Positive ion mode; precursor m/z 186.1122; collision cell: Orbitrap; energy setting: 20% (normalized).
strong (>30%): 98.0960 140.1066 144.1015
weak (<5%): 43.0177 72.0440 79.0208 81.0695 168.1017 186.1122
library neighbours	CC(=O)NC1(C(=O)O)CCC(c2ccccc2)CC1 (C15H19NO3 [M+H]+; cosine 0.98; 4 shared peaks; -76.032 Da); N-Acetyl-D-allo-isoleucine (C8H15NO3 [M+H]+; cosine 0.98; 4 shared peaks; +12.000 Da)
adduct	[M+H]+
candidate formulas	C9H15NO3 (-1.5 ppm)
formula	C9H15NO3
name	2-acetamido-2-cyclopentylacetic acid
smiles	CC(=O)NC(C(=O)O)C1CCCC1
